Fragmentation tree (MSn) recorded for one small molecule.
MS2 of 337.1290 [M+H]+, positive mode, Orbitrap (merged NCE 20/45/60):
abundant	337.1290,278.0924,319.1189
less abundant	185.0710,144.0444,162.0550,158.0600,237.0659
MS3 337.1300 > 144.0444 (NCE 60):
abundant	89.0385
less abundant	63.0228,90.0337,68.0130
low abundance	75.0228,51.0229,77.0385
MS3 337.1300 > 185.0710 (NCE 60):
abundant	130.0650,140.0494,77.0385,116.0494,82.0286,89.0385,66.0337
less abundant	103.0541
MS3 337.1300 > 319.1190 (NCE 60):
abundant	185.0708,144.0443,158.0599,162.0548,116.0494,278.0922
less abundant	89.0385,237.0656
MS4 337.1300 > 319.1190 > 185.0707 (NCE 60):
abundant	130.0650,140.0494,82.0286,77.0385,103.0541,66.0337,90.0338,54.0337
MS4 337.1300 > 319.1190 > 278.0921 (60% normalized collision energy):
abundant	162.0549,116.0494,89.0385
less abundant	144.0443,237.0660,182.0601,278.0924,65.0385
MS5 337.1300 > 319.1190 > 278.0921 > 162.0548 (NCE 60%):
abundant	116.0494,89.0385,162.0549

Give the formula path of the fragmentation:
C18H17N4O3+ -(C7H8N2O2)-> C11H9N2O+
C18H17N4O3+ -(H2O)-> C18H15N4O2+ -(C7H6N2O)-> C11H9N2O+
C18H17N4O3+ -(H2O)-> C18H15N4O2+ -(C2H3N)-> C16H12N3O2+
{"formula": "C18H16N4O3", "smiles": "Cc1cc(Nc2ccccc2C(=O)O)nc(Nc2cccc(O)c2)n1"}
